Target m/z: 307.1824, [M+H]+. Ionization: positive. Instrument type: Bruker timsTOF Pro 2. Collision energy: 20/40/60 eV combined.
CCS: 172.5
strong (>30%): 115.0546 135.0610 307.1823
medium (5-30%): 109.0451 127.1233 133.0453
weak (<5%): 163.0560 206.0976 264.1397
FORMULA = C17H23FN2O2
NAME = 1-{4-[1-(4-fluorophenyl)cyclopropanecarbonyl]piperazin-1-yl}propan-2-ol
SMILES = CC(O)CN1CCN(C(=O)C2(c3ccc(F)cc3)CC2)CC1
